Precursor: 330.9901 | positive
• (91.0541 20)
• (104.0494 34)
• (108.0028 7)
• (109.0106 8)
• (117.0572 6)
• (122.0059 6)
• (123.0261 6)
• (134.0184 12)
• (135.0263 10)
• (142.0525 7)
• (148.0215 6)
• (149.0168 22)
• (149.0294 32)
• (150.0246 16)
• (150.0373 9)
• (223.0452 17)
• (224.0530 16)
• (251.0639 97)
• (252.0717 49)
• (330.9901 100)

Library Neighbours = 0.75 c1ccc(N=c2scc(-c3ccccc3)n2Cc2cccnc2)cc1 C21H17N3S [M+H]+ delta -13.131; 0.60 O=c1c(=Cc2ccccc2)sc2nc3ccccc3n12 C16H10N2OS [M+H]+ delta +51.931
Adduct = [M+H]+
Formula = C15H11BrN2S
Fragments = 252.0717 C15H12N2S+; 251.0639 C15H11N2S+
Smiles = Brc1ccc(Nc2nc(-c3ccccc3)cs2)cc1
Instrument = Orbitrap ID-X, MSn scans merged into one pseudo-MS2
Collision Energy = stepped or merged NCE 20/40/45/60
